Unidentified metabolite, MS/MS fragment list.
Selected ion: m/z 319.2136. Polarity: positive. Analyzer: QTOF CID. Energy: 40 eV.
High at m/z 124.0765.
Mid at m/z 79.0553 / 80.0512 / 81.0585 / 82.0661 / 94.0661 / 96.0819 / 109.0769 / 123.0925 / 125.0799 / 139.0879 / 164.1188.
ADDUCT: [M+H]+
FORMULA: C17H26N4O2
SMILES: C1COCC(c2c(C)nn(Cc3ncc(C(C)C)o3)c2C)N1C
